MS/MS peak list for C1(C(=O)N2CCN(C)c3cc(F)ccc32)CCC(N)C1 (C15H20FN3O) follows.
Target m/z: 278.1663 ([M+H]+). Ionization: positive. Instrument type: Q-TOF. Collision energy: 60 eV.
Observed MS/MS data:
65.039 39
67.055 82
83.029 35
84.081 24
90.036 23
109.045 25
110.040 52
112.077 69
137.051 271
151.067 999
152.074 586
165.083 30
166.088 27
Collision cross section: 252.3
